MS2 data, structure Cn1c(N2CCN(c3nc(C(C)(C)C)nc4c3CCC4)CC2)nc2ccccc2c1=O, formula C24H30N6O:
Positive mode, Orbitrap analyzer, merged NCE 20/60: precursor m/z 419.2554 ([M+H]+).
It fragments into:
135.091 2 C8H11N2+
146.060 3
159.055 3 C9H7N2O+
188.082 2 C10H10N3O+
202.097 25 C11H12N3O+
203.142 5 C12H17N3+
218.165 27 C13H20N3+
228.113 65 C13H14N3O+
244.181 3 C15H22N3+
419.255 100 C24H31N6O+
